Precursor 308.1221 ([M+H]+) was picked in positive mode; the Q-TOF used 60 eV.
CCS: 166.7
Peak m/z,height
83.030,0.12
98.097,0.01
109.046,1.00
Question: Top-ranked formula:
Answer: C15H18FN3OS
Question: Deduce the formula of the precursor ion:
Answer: C15H19FN3OS+
Question: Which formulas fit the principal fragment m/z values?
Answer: 109.046 C7H6F+
Question: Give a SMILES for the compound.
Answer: Fc1ccccc1COC1CCN(Cc2nncs2)CC1
